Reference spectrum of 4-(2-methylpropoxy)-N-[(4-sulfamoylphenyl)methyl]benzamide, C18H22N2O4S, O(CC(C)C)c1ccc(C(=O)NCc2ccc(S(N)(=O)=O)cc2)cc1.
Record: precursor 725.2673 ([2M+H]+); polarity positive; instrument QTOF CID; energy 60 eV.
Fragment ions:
m/z 145.0993;38, 177.0916;100, 226.0877;37
